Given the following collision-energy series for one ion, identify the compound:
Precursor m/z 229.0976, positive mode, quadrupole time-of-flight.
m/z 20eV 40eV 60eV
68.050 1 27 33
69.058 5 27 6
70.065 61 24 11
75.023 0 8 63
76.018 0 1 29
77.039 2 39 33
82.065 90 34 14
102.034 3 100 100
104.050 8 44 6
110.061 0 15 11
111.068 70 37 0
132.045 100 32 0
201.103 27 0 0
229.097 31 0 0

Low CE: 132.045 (C8H6NO+) most intense. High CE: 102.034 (C7H4N+) most intense.
{"adduct": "[M+H-CH3OH]+", "formula": "C14H16N2O3", "smiles": "O=C(O)C1CN(C(=O)c2ccccn2)CC1C1CC1"}
